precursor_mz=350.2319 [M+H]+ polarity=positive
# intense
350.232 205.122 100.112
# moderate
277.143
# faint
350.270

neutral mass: 349.2253
candidate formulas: C15H32ClN5O2 (+0.5 ppm), C21H32FNS (+1.9 ppm), C20H31NO4 (-2.0 ppm), C13H31N7O2S (-3.9 ppm); 7 CHNOPSFCl formulas within 5 ppm
formula: C20H31NO4
precursor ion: C20H32NO4+
neutral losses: C4H11N (diethylamine) to 277.143
groups: ester, methoxy, tertiary amine, benzene ring
smiles: CCN(CC)CCOC(=O)C1(c2ccc(OC)c(OC)c2)CCCC1
instrument: Orbitrap ID-X
collision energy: 20% (normalized)
